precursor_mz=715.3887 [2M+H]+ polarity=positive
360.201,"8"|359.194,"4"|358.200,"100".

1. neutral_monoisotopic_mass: 357.1913
2. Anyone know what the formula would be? C17H23N7O2
3. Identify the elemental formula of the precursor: C34H47N14O4+
4. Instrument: Bruker timsTOF Pro 2
5. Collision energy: 40 eV
6. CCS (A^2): 267.4
